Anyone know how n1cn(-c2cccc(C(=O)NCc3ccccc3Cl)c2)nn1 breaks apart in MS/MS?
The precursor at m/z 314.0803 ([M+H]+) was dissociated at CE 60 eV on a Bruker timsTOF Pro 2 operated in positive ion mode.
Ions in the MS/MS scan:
mz:
89.039; 92.049; 99.000; 117.046; 119.061; 125.015; 165.071; 175.031
Relative intensity:
26; 11; 35; 6; 12; 100; 5; 17
